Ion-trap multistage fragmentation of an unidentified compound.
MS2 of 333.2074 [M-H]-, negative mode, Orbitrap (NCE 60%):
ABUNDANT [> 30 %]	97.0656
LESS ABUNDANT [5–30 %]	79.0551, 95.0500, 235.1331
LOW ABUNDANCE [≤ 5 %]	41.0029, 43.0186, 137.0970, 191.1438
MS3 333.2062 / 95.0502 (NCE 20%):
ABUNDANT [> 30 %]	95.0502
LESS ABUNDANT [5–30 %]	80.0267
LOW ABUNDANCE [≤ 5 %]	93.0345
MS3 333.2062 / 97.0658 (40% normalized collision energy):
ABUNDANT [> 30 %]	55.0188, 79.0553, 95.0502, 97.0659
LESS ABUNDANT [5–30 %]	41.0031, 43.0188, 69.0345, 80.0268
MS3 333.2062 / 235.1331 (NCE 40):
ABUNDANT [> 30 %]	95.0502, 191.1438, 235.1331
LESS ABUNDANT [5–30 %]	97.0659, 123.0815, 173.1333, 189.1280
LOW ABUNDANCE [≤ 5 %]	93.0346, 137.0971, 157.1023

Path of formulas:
C20H29O4-, minus C14H22O3 gives C6H7O-
C20H29O4-, minus C14H20O3 gives C6H9O-
C20H29O4-, minus C6H10O gives C14H19O3-
Formula: C20H30O4
Name: challenge-153
Smiles: C=CC1(C)CC(O)C2(CCC3C(C)(C(=O)O)CCCC3(C)C2=O)C1
